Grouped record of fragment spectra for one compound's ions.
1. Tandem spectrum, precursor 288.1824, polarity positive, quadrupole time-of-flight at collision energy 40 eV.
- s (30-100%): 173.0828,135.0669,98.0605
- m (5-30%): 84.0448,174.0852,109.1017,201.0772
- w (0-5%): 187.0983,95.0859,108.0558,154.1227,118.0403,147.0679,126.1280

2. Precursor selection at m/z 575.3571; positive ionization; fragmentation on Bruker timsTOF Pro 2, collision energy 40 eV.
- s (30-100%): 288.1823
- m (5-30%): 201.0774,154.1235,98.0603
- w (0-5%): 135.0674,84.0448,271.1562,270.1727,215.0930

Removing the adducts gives 287.1751 from 288.1824 as [M+H]+, 287.1749 from 575.3571 as [2M+H]+.
{"formula": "C15H21N5O", "fragments": "from the [2M+H]+ precursor, 288.1823 C15H22N5O+, 201.0774 C10H9N4O+, 154.1235 C9H16NO+, 135.0674 C6H7N4+, 98.0603 C5H8NO+", "smiles": "CC(C)(C)C1NC(=O)CCC1Nc1nc(C)cc(C#N)n1"}
